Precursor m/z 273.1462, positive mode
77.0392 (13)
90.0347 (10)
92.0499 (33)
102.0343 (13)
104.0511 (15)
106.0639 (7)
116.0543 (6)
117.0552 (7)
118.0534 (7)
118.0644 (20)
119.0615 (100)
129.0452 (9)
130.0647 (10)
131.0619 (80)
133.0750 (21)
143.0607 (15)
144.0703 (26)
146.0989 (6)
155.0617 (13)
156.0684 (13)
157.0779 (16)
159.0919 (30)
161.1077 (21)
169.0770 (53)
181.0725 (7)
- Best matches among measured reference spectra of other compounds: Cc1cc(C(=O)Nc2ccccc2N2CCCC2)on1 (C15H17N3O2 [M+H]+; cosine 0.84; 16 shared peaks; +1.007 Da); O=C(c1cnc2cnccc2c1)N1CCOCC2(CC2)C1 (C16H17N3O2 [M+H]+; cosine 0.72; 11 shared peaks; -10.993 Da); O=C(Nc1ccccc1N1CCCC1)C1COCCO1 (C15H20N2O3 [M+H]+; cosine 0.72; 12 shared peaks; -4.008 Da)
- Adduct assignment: [M+H]+
- What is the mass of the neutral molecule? 272.1386
- Which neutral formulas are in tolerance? C13H16N6O (+1.3 ppm), C10H17FN6O2 (-2.9 ppm), C13H24N2S2 (+3.1 ppm), C12H20F4O2 (-3.7 ppm), C10H22F2N2O2S (+7.0 ppm); 19 CHNOPSFCl formulas within 10 ppm
- From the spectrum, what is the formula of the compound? C13H16N6O
- Exercise: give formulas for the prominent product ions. 169.0770 C11H9N2+, 161.1077 C10H13N2+, 159.0919 C10H11N2+, 144.0703 C9H8N2+, 133.0750 C8H9N2+, 131.0619 C8H7N2+, 119.0615 C7H7N2+, 92.0499 C6H6N+
- Write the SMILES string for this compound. n1(CC(=O)Nc2ccccc2N2CCCC2)cnnn1
- Instrument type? Bruker timsTOF Pro 2
- Energy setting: 60 eV
- CCS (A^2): 159.7
